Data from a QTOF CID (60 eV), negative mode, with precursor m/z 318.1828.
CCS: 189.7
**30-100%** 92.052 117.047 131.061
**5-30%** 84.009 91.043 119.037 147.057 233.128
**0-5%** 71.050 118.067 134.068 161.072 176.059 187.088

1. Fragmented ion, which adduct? [M-H]-
2. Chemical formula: C17H25N3O3
3. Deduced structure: CC(C)NC(=O)Nc1ccc(C(=O)N2CCOCC2(C)C)cc1
